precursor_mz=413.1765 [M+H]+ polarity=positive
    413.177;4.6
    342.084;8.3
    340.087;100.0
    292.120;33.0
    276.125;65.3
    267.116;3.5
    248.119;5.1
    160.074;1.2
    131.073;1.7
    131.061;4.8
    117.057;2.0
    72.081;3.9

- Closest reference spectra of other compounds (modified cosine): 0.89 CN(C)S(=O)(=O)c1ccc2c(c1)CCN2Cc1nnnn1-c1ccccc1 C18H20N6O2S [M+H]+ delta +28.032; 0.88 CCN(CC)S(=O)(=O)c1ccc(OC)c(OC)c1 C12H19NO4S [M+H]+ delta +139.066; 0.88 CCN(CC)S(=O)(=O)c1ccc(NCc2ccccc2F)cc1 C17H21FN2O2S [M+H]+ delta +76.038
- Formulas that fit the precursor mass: C20H24N6O2S (+2.6 ppm), C14H26F2N6O4S (-2.9 ppm), C13H27F3N2O9 (+5.7 ppm); 142 CHNOPSFCl formulas within 10 ppm
- State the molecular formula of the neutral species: C20H24N6O2S
- Elemental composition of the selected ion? C20H25N6O2S+
- Product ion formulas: 340.087 C16H14N5O2S+; 276.125 C16H14N5+; 72.081 C4H10N+
- Suggested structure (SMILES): CCN(CC)S(=O)(=O)c1ccc2c(c1)CCN2Cc1nnnn1-c1ccccc1
- Which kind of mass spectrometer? Bruker timsTOF Pro 2
- CE: 20 eV
- CCS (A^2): 197.9
